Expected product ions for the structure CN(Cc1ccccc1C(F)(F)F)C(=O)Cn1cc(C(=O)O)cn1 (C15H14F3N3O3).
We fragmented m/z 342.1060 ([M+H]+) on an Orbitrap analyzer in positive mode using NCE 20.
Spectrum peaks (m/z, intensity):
mz: 125.035, int: 4 C5H5N2O2+
mz: 135.044, int: 3
mz: 150.071, int: 25 C9H9FN+
mz: 159.042, int: 100 C8H6F3+
mz: 166.061, int: 7 C7H8N3O2+
mz: 199.067, int: 6
mz: 239.079, int: 3
mz: 258.104, int: 6 C14H13FN3O+
mz: 298.117, int: 10 C14H15F3N3O+
mz: 322.100, int: 3 C15H14F2N3O3+
mz: 342.106, int: 21 C15H15F3N3O3+
